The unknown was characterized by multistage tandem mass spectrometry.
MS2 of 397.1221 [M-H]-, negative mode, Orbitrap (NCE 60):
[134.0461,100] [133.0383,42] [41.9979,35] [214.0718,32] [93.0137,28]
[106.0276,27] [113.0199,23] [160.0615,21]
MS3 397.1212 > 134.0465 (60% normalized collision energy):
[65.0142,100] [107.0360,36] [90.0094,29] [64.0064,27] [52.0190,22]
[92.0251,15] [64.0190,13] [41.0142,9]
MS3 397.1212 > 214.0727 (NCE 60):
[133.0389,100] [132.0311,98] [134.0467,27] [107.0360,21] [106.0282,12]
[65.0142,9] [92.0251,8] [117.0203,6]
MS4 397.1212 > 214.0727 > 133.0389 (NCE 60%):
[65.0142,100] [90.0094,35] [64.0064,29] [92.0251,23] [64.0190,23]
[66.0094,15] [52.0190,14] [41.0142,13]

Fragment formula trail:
C19H15F2N6O2- -(C14H11F2NO2)-> C5H4N5-
C19H15F2N6O2- -(C9H7F2NO)-> C10H8N5O- -(C5H5O)-> C5H3N5-
Q: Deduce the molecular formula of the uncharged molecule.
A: C19H16F2N6O2
Q: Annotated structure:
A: O=C(NCCn1ncc2c(NCc3ccco3)ncnc21)c1ccc(F)cc1F
